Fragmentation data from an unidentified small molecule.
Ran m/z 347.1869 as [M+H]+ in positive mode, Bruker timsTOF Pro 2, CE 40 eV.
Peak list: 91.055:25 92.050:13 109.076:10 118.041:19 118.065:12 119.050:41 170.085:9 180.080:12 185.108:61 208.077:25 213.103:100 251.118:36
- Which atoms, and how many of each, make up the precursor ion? C21H23N4O+
- To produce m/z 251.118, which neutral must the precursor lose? C5H8N2
- Formula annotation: C21H22N4O
- Number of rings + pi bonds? 13
- Substructures: amide; benzene ring; pyridine; pyrazole
- Canonical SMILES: c1c(Cn2nc(C)cc2C)cccc1C(=O)NC1CC1c1cccnc1
